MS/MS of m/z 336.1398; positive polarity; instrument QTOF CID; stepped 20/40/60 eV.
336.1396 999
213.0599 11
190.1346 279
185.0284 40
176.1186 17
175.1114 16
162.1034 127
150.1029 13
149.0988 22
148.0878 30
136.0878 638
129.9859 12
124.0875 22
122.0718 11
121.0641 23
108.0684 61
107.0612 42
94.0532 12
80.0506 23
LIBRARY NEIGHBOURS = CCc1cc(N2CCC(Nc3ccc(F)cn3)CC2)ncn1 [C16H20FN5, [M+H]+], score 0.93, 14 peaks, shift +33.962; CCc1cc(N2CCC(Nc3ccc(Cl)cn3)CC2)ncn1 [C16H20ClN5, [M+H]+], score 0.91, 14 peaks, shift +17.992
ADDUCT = [M+H]+
FORMULA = C16H19ClFN5
FRAGMENTS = 190.1346 C11H16N3+, 162.1034 C9H12N3+, 136.0878 C7H10N3+
GROUPS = pyridine; piperidine; pyrimidine; aryl fluoride; aryl chloride
SMILES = C1CC(Nc2ncc(Cl)cc2F)CCN1c1cc(CC)ncn1
NAME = 5-chloro-N-[1-(6-ethylpyrimidin-4-yl)piperidin-4-yl]-3-fluoropyridin-2-amine
